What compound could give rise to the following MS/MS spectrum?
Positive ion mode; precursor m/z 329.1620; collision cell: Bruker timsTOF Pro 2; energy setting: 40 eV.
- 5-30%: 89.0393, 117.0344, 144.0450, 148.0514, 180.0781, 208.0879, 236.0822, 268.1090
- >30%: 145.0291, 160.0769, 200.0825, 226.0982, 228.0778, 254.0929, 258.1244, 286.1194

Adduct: [M+H]+
Formula: C17H20N4O3
Smiles: COCCn1ccc(NC(=O)C2CN(C)C(=O)c3ccccc32)n1
